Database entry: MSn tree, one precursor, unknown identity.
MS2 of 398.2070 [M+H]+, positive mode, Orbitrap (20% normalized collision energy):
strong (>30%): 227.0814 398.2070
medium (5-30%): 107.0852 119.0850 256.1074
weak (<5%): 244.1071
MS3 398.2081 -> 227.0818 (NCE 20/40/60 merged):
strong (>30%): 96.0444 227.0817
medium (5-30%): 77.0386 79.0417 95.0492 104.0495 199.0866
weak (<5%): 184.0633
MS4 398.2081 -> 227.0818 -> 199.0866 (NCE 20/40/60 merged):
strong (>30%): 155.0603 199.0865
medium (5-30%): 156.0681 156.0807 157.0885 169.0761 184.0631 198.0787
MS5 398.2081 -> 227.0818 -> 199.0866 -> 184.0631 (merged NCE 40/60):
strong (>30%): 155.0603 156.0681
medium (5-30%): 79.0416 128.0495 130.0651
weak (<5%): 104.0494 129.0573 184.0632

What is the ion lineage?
C22H28N3O4+ -(C9H17NO2)-> C13H11N2O2+ -(CO)-> C12H11N2O+ -(CH3)-> C11H8N2O+
- Molecular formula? C22H27N3O4
- Best-matching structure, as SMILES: Cc1cc(Oc2ccncc2)ccc1NC(=O)NCC12CCC(CO)(CC1)OC2
